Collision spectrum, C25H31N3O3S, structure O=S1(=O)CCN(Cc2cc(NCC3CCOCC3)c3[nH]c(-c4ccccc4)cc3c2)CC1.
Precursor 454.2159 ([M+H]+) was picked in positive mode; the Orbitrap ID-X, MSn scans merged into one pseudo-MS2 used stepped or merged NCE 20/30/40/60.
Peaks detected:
strong (>30%): 221.1075 319.1804
medium (5-30%): 41.0385 67.0541 69.0697 79.0540 97.0646 99.0803 193.0886 194.0964 206.0966 208.1121 222.1151 233.1076
weak (<5%): 43.0178 81.0697 204.0810 207.1043 234.1152 279.1493
